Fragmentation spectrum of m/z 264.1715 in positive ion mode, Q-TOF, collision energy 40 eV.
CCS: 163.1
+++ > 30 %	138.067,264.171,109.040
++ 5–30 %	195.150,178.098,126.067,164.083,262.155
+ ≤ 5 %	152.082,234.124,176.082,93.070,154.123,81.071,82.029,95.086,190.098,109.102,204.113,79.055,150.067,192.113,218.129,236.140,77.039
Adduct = [M+H]+
Formula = C14H21N3O2
Smiles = COc1ccnc(N2CCC(C3CCOCC3)C2)n1
Name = 4-methoxy-2-[3-(oxan-4-yl)pyrrolidin-1-yl]pyrimidine
